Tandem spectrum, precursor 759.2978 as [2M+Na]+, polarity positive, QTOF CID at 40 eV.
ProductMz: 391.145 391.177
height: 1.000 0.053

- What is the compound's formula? C18H22F2N2O4
